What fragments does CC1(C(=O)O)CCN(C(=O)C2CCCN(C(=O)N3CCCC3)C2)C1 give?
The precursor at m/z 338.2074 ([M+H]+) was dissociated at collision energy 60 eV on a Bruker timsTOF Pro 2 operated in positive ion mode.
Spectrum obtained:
below 5% at m/z 92.049 [C6H6N+], 138.055 [C7H8NO2+].
5-30% at m/z 82.065 [C5H8N+], 85.064 [C5H9O+], 110.060 [C6H8NO+], 112.076 [C6H10NO+], 142.087 [C7H12NO2+], 156.066 [C7H10NO3+].
above 30% of base peak at m/z 84.081 [C5H10N+], 98.060 [C5H8NO+], 128.071 [C6H10NO2+].
CCS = 181.8
